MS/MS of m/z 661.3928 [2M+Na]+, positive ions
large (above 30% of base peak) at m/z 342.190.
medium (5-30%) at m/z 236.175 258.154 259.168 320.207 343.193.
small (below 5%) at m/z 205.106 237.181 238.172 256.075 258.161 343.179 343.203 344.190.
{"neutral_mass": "319.2008", "formula": "C16H25N5O2", "smiles": "Cc1nc(C2(NCc3noc(C(C)(C)C)n3)CCCCC2)no1", "name": "N-[(5-tert-butyl-1,2,4-oxadiazol-3-yl)methyl]-1-(5-methyl-1,2,4-oxadiazol-3-yl)cyclohexan-1-amine", "instrument": "Bruker timsTOF Pro 2", "collision_energy": "40 eV", "ccs": "254.2"}
